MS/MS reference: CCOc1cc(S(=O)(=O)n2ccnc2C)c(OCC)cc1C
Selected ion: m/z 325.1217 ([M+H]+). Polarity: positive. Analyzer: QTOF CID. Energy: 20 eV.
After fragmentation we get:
(151.076,999)
(167.071,116)
(179.107,874)
(195.102,306)
(199.043,752)
(243.069,245)
(325.121,402)
